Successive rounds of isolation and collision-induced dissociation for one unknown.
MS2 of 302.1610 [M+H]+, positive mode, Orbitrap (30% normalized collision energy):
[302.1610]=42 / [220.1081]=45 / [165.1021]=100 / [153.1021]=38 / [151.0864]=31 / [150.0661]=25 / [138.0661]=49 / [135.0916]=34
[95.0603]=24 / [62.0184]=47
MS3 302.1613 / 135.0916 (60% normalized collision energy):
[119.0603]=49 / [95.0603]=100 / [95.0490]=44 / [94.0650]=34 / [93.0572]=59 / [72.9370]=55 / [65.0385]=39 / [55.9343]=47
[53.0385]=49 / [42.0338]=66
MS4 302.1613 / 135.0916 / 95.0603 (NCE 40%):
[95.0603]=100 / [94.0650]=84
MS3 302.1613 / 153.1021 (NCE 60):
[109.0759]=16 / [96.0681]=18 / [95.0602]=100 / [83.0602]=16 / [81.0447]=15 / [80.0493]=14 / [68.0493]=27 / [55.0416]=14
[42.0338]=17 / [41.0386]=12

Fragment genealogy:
C15H20N5O2+, minus C7H9N3O2 gives C8H11N2+, minus C3H4 gives C5H7N2+
C15H20N5O2+, minus C7H7N3O gives C8H13N2O+
Formula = C15H19N5O2
Smiles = Cc1nnccc1C(=O)NCC1(c2cnn(C)c2)CCCO1
